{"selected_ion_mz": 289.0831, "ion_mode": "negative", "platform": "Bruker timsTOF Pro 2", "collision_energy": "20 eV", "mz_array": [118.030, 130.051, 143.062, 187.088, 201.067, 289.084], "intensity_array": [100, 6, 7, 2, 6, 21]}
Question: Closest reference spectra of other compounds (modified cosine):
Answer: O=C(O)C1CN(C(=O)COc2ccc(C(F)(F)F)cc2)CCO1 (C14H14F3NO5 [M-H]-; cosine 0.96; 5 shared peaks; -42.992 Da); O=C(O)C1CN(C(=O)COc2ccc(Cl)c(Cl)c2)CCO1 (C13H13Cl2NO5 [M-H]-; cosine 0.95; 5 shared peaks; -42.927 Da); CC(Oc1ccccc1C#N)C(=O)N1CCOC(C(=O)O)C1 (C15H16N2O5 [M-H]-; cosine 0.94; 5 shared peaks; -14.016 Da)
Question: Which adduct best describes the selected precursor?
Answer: [M-H]-
Question: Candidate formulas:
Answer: C14H14N2O5 (+0.4 ppm), C14H20ClFOS (-1.3 ppm), C9H17F3N2O3S (-2.8 ppm); 45 CHNOPSFCl formulas within 10 ppm
Question: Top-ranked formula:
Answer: C14H14N2O5
Question: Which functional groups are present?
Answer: carboxylic acid, amide, nitrile, benzene ring, morpholine
Question: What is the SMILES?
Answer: N#Cc1ccc(OCC(=O)N2CCOC(C(=O)O)C2)cc1
